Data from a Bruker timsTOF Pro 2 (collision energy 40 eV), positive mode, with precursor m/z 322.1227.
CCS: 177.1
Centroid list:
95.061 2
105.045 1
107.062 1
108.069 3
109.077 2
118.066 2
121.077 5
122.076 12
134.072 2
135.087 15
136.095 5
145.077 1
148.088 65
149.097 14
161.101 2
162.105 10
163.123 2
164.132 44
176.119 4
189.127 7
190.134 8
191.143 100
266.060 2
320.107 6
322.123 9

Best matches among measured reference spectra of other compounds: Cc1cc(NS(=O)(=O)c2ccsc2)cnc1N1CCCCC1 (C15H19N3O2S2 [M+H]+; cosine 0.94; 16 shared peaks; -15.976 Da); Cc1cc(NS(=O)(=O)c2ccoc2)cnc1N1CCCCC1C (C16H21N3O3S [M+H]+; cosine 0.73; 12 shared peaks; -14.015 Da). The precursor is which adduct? [M+H]+. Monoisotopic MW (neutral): 321.1147. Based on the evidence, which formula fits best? C15H19N3O3S. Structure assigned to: N-[5-methyl-6-(piperidin-1-yl)pyridin-3-yl]furan-3-sulfonamide. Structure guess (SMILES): c1c(NS(=O)(=O)c2ccoc2)cnc(N2CCCCC2)c1C.
